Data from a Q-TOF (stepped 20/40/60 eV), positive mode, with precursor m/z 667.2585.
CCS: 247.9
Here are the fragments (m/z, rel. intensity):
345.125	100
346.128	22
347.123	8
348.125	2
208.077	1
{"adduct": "[2M+Na]+", "formula": "C16H22N2O3S", "precursor_ion": "C32H44N4NaO6S2+", "smiles": "O=C(c1ccccc1)N1CCCC(S(=O)(=O)N2CCCC2)C1"}
